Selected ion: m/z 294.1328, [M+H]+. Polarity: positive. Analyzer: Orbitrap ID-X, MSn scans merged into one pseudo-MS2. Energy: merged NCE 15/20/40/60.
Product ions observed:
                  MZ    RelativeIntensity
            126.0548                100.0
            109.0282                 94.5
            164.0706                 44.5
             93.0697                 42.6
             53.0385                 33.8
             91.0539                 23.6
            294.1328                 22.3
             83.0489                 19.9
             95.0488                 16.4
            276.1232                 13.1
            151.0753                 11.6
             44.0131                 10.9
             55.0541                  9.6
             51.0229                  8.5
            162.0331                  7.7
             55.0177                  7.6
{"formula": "C15H19NO5", "fragments": "164.0706 C9H10NO2+; 126.0548 C6H8NO2+; 109.0282 C6H5O2+; 93.0697 C7H9+; 53.0385 C4H5+", "smiles": "Cc1coc(C(=O)NC2CCOC3(C2)CC(C(=O)O)C3)c1"}
